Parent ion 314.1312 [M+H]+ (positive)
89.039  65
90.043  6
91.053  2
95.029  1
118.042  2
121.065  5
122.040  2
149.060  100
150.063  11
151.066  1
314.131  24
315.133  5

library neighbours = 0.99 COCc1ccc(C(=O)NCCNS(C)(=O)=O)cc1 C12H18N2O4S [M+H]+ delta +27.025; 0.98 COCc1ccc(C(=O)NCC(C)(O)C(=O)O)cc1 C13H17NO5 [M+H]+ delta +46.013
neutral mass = 313.1227
formula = C17H16FN3O2
fragments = 149.060 C9H9O2+; 121.065 C8H9O+; 89.039 C7H5+
groups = amide; methoxy; benzene ring; imidazole; aryl fluoride
smiles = COCc1ccc(C(=O)NCc2nc3cc(F)ccc3[nH]2)cc1
name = N-[(5-fluoro-1H-1,3-benzodiazol-2-yl)methyl]-4-(methoxymethyl)benzamide
instrument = Bruker timsTOF Pro 2
collision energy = stepped 20/40/60 eV
ccs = 180.1
